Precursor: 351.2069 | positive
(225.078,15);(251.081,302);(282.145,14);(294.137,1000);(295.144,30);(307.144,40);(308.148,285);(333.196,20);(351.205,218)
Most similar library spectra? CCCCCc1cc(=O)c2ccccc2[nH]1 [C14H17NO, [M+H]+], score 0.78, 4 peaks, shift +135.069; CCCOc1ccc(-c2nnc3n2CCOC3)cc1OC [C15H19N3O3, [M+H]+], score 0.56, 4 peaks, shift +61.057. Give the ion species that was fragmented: [M+H]+. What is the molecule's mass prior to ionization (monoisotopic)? 350.1994. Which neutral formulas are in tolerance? C22H26N2O2 (+0.6 ppm), C17H29F3N2S (-2.1 ppm), C16H32Cl2N4 (-2.2 ppm), C17H27ClN6 (+3.0 ppm), C21H31ClO2 (-4.7 ppm); 18 CHNOPSFCl formulas within 5 ppm. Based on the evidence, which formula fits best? C22H26N2O2. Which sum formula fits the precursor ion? C22H27N2O2+. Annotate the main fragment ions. 307.144 C19H19N2O2+, 295.144 C18H19N2O2+, 294.137 C18H18N2O2+, 251.081 C15H11N2O2+. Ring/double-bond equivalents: 11. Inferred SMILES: CCCCNc1ccc(NCCCC)c2c1C(=O)c1ccccc1C2=O. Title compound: Solvent blue 35. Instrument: Orbitrap ID-X. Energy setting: NCE 30.
